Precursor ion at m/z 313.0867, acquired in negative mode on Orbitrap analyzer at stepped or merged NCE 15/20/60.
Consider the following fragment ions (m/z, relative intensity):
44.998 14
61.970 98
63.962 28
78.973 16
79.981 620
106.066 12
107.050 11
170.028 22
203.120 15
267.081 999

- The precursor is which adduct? [M+HCOO]-
- Determine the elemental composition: C12H16N2O3S
- What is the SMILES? c1cc(C)cc(C(=O)NCC2CC2)c1S(N)(=O)=O
